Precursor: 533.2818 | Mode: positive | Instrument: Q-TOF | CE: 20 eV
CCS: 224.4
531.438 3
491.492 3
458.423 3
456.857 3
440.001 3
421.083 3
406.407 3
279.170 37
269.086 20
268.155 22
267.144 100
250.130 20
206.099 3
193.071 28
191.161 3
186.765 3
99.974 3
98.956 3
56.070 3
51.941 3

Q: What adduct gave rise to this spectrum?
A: [2M+H]+
Q: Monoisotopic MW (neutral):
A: 266.1379
Q: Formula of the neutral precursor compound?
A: C12H18N4O3
Q: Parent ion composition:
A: C24H37N8O6+
Q: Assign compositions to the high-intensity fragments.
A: 267.144 C12H19N4O3+
